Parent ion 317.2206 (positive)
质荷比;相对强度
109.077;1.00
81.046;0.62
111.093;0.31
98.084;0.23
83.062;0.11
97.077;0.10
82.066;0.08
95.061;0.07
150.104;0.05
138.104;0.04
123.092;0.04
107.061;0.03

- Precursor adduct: [M+H]+
- Empirical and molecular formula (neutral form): C15H24N8
- Assign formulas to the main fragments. 111.093 C6H11N2+, 109.077 C6H9N2+, 81.046 C4H5N2+
- Suggested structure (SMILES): CCn1ccnc1CN1CCN(Cc2nnnn2C2CC2)CC1
- MS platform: Bruker timsTOF Pro 2
- Which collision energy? 60 eV
- CCS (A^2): 172.0
